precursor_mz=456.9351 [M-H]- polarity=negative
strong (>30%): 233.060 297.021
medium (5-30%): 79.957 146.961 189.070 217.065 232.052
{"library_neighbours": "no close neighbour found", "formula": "C16H10O10S3", "precursor_ion": "C16H9O10S3-", "class": "Pyrenes", "groups": "phenol, sulfonic acid, benzene ring", "smiles": "O=S(=O)(O)c1cc(O)c2ccc3c(S(=O)(=O)O)cc(S(=O)(=O)O)c4ccc1c2c34", "name": "8-Hydroxypyrene-1,3,6-trisulfonic acid", "instrument": "Orbitrap ID-X", "collision_energy": "NCE 60"}
